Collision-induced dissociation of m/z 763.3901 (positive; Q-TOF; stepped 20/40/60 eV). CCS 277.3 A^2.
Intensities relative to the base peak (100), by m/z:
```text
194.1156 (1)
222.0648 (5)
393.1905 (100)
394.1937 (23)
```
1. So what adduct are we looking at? [2M+Na]+
2. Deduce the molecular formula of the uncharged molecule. C20H26N4O3
3. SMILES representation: Cc1cc(NC(=O)N2CC(C)OC3(CCOC3C)C2)nn1-c1ccccc1
